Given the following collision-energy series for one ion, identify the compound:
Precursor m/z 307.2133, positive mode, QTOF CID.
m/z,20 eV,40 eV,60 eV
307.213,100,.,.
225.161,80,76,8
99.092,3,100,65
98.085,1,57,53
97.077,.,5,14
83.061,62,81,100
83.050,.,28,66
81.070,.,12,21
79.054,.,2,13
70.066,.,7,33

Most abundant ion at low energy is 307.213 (C16H27N4O2+); at high energy it is 83.061 (C4H7N2+).
ADDUCT: [M+H]+
FRAGMENTS: 225.161 C12H21N2O2+, 99.092 C5H11N2+, 98.085 C5H10N2+, 97.077 C5H9N2+, 83.061 C4H7N2+, 83.050 C5H7O+, 81.070 C6H9+, 79.054 C6H7+
FORMULA: C16H26N4O2
SMILES: CN1CCN(C(=O)CCC2CCOC2)CC1c1nccn1C
NAME: 1-[4-methyl-3-(1-methyl-1H-imidazol-2-yl)piperazin-1-yl]-3-(oxolan-3-yl)propan-1-one
